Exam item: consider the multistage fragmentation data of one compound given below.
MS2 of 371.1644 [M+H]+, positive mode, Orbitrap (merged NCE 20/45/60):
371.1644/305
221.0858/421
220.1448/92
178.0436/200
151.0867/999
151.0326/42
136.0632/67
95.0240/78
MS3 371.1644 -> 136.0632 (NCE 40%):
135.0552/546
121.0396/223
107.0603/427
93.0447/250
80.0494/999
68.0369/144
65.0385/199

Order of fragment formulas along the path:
C18H23N6OS+ -(C11H15N4S)-> C7H8N2O+
Question: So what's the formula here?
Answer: C18H22N6OS
Question: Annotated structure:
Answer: CC(C)(C)c1[nH]ncc1C(=O)N1CCN(c2ncnc3sccc23)CC1
